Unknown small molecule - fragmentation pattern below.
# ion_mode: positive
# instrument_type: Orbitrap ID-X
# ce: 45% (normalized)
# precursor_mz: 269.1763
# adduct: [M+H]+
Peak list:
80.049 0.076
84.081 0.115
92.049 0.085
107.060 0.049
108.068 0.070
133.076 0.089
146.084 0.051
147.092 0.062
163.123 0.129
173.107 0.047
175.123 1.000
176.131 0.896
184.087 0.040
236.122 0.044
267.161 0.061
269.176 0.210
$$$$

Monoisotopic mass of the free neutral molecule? 268.1688
Best-matching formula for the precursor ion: C16H21N4+
Which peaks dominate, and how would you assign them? 176.131 C11H16N2+, 175.123 C11H15N2+, 163.123 C10H15N2+, 133.076 C8H9N2+, 84.081 C5H10N+
Can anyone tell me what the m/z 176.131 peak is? C11H16N2+
Loss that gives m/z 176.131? C5H5N2
Are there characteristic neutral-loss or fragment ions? 84.081 = tetrahydropyridinium (piperidine type)
Which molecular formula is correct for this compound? C16H20N4
Total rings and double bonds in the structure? 9
Which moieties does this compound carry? aniline nitrogen, pyridine, piperidine
Identify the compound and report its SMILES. C(Nc1ccccn1)c1ccnc(N2CCCCC2)c1
Structure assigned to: N-{[2-(piperidin-1-yl)pyridin-4-yl]methyl}pyridin-2-amine
